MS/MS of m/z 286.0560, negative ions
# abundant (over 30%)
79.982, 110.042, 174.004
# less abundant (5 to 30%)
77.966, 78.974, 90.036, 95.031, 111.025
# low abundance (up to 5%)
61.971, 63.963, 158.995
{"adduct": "[M-H]-", "candidate_formulas": "C12H14FNO4S (+1.8 ppm), C13H10FN5S (-2.8 ppm), C11H17Cl2F2NO (-7.8 ppm), C10H20Cl2NO2P (+8.4 ppm); 36 CHNOPSFCl formulas within 10 ppm", "formula": "C12H14FNO4S", "groups": "carboxylic acid; sulfonamide; benzene ring; aryl fluoride", "smiles": "C1CC(NS(=O)(=O)c2ccc(F)cc2)CC1C(=O)O", "instrument": "Bruker timsTOF Pro 2", "collision_energy": "60 eV", "ccs": "159.2"}
